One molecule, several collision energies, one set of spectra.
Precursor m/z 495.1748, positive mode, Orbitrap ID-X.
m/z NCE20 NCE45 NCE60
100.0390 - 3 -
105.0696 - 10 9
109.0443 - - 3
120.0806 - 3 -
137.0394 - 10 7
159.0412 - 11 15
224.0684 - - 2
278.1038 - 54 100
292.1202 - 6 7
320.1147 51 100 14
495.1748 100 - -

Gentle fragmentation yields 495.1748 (C25H22F3N6O2+) as the main ion, while stronger fragmentation makes 278.1038 (C15H12N5O+) the main ion.
ADDUCT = [M+H]+
FRAGMENTS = 320.1147 C17H14N5O2+, 278.1038 C15H12N5O+
FORMULA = C25H21F3N6O2
SMILES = COc1ccc(-c2cc3c4nnc(CCC(=O)NCc5ccccc5C(F)(F)F)n4ccn3n2)cc1
